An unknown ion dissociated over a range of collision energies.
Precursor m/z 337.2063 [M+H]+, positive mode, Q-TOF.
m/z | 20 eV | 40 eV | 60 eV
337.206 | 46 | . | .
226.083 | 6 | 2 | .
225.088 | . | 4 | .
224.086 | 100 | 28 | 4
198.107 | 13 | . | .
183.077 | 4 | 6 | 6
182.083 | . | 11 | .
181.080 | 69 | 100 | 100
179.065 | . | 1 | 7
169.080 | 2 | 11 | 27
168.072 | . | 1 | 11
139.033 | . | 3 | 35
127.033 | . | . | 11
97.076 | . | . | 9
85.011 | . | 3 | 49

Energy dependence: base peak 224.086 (C10H14N3OS+) at low CE -> 181.080 (C9H13N2S+) at high CE.
Q: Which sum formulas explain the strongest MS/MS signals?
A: 224.086 C10H14N3OS+, 198.107 C9H16N3S+, 181.080 C9H13N2S+, 169.080 C8H13N2S+, 168.072 C8H12N2S+, 139.033 C6H7N2S+, 127.033 C5H7N2S+
Q: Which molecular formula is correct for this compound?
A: C17H28N4OS
Q: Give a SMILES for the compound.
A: c1sc(N2CCCC2)nc1CCNC(=O)NC1CCCC(C)C1
